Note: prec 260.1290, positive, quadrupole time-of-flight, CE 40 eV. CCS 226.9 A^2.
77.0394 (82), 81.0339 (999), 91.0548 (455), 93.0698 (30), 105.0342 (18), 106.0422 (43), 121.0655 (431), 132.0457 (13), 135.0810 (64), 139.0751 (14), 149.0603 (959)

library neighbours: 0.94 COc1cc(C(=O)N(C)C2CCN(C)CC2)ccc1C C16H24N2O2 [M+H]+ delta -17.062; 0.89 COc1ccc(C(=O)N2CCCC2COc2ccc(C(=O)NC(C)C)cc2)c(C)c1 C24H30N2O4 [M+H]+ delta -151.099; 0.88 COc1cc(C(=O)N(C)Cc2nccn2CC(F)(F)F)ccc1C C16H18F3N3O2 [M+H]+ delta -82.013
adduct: [M+H]+
formula: C15H17NO3
fragments: 149.0603 C9H9O2+; 91.0548 C7H7+; 81.0339 C5H5O+
groups: amide, methoxy, benzene ring, furan
smiles: COc1cc(C(=O)N(C)Cc2ccco2)ccc1C
